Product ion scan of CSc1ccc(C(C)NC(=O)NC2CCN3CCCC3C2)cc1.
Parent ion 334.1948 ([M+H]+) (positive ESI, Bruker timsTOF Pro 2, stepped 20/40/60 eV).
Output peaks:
High (above 30% of base peak): m/z 334.196 [C18H28N3OS+]; 151.058 [C9H11S+]; 124.113 [C8H14N+]; 141.139 [C8H17N2+]
Mid (5-30%): m/z 136.035 [C8H8S+]; 167.119 [C9H15N2O+]; 104.063 [C8H8+]; 135.027 [C8H7S+]; 103.055 [C8H7+]
Low (below 5%): m/z 96.082 [C6H10N+]; 91.055 [C7H7+]; 184.145 [C9H18N3O+]; 122.097 [C8H12N+]
Collision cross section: 183.7
